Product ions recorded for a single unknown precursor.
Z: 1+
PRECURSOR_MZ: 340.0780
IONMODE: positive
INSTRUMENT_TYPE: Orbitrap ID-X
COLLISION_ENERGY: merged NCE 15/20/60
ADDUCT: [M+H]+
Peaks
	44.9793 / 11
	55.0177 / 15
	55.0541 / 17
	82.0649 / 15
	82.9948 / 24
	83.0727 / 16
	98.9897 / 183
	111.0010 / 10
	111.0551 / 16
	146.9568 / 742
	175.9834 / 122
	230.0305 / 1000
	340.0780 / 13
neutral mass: 339.0711
precursor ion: C14H18N3O3S2+
fragments: 230.0305 C9H12NO2S2+; 175.9834 C5H6NO2S2+; 146.9568 C4H3O2S2+
formula: C14H17N3O3S2
rdbe: 8
groups: sulfonamide; piperidine; thiophene
smiles: Cc1ccc(OC2CCCN(S(=O)(=O)c3cccs3)C2)nn1
